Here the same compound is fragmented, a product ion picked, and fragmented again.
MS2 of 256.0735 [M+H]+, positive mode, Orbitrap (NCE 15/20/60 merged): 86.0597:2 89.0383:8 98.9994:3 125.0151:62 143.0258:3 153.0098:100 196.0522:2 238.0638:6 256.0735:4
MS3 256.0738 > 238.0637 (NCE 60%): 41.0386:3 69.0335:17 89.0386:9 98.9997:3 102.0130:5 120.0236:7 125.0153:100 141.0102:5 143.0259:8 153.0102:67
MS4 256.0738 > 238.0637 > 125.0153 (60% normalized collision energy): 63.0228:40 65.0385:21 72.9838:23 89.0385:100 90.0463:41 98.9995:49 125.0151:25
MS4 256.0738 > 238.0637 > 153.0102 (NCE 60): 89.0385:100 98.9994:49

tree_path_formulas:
C12H15ClNO3+ -(H2O)-> C12H13ClNO2+ -(C5H7NO2)-> C7H6Cl+
C12H15ClNO3+ -(H2O)-> C12H13ClNO2+ -(C4H7NO)-> C8H6ClO+
FORMULA	C12H14ClNO3
SMILES	Cc1cc(Cl)ccc1C(=O)NC(C)CC(=O)O
